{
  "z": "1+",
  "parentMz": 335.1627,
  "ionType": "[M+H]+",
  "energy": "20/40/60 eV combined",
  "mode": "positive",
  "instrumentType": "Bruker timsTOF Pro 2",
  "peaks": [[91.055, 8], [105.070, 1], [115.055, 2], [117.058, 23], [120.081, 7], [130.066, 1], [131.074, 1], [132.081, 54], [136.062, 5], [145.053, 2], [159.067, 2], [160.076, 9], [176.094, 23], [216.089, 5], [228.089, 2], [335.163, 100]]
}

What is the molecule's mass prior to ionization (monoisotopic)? 334.1542. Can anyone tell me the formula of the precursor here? C18H19N6O+. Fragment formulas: 176.094 C8H10N5+, 132.081 C9H10N+, 117.058 C8H7N+. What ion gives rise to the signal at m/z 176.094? C8H10N5+. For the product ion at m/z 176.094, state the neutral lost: C10H9NO. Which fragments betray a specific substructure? 136.062 = protonated adenine; 120.081 = phenylalanine immonium; 91.055 = benzyl/tropylium. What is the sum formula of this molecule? C18H18N6O. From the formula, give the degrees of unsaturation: 13. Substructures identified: lactam; aniline nitrogen; benzene ring; imidazole; pyrimidine. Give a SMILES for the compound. c12ccccc1N(C)C(=O)C(Nc1ncnc3c1ncn3C1CC1)C2.
